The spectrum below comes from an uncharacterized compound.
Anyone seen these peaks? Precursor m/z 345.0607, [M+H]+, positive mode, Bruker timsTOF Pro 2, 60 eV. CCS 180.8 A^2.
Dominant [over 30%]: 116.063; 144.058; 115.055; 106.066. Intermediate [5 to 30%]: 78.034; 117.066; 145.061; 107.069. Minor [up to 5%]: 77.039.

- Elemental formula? C17H17BrN2O
- Structure, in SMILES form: CC(NC(=O)C1CC1c1cccc(Br)c1)c1ccccn1
- Name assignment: 2-(3-bromophenyl)-N-[1-(pyridin-2-yl)ethyl]cyclopropane-1-carboxamide
